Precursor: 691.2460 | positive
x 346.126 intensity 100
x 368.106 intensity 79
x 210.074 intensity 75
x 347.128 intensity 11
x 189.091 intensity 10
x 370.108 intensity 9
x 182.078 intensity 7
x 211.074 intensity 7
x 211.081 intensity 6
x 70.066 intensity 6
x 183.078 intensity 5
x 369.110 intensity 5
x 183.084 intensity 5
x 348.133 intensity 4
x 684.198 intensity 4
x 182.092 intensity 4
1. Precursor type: [2M+H]+
2. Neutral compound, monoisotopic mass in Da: 345.1188
3. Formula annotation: C16H18F3NO4
4. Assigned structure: O=C(COCC(F)(F)F)N1CCCC1c1cccc2c1OCCO2
5. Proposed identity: 1-[2-(2,3-dihydro-1,4-benzodioxin-5-yl)pyrrolidin-1-yl]-2-(2,2,2-trifluoroethoxy)ethan-1-one
6. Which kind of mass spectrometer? Bruker timsTOF Pro 2
7. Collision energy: 20/40/60 eV combined
8. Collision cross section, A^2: 238.8
